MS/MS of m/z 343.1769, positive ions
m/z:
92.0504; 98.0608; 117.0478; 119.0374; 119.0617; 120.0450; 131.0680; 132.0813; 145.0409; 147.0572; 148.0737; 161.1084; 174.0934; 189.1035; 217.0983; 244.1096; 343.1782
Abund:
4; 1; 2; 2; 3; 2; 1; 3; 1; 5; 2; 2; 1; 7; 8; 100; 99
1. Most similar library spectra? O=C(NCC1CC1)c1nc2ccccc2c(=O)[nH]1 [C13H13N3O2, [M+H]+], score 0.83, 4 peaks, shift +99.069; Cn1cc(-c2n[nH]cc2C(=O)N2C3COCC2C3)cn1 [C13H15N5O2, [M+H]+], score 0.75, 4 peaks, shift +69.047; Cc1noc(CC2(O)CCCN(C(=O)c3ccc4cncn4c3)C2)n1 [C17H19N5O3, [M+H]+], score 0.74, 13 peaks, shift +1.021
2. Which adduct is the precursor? [M+H]+
3. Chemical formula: C18H22N4O3
4. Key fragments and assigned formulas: 244.1096 C13H14N3O2+; 189.1035 C11H13N2O+; 147.0572 C8H7N2O+; 132.0813 C9H10N+; 92.0504 C6H6N+
5. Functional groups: amide; alcohol; pyridine; piperidine; pyrrolidine; imidazole
6. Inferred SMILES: O=C(c1ccc2cncn2c1)N1CCCC(O)(C(=O)N2CCCC2)C1
7. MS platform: Bruker timsTOF Pro 2
8. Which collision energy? 20/40/60 eV combined
9. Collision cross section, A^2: 186.2
